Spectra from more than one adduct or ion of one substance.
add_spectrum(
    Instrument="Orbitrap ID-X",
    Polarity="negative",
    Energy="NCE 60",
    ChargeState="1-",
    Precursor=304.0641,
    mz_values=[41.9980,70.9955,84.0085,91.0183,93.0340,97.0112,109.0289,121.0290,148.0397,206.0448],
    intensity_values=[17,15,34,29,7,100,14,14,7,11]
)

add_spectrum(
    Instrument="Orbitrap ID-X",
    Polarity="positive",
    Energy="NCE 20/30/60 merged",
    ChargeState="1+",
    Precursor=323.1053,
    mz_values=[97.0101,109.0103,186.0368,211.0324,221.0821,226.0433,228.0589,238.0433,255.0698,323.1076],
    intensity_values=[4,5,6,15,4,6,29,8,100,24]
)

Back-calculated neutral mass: 305.0714 from 304.0641 as [M-H]-, 305.0715 from 323.1053 as [M+NH4]+.
formula: C15H15NO4S
fragments: from the [M-H]- precursor, 109.0289 C6H5O2-, 97.0112 C5H5S-, 91.0183 C6H3O-, 84.0085 C3H2NO2-, 41.9980 CNO-
smiles: c1cc2c(cc1C(=O)NCC(O)c1sccc1C)OCO2
